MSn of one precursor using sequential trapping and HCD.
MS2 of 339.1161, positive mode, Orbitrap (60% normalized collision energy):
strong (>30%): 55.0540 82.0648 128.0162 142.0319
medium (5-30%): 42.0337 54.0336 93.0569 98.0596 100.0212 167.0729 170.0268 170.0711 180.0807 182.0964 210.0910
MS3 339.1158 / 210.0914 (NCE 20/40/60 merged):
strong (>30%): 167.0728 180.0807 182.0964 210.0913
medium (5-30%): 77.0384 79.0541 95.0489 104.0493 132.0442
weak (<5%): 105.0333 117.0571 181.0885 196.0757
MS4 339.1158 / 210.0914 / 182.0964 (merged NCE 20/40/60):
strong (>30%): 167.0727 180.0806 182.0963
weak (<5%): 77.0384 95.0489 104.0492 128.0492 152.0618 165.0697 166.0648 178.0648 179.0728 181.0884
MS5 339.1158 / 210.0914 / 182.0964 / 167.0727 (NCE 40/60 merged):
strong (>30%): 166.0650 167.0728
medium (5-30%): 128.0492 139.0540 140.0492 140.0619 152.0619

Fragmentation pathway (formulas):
C19H19N2O2S+, minus C5H7NOS gives C14H12NO+, minus CO gives C13H12N+, minus CH3 gives C12H9N+
Name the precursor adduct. [M+H]+. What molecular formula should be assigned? C19H18N2O2S. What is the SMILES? Cc1nc(SCC(=O)N(c2ccccc2)c2ccccc2)oc1C.
